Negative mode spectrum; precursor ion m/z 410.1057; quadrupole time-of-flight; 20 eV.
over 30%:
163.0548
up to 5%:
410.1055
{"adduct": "[M-H]-", "neutral_mass": "411.1132", "formula": "C17H22ClN5O3S", "precursor_ion": "C17H21ClN5O3S-", "fragments": "163.0548 C5H11N2O2S-", "groups": "sulfonamide, urea, benzene ring, piperidine, pyrazole, aryl chloride", "smiles": "Cn1ccc(C(NC(=O)N2CCC(S(N)(=O)=O)CC2)c2ccc(Cl)cc2)n1"}
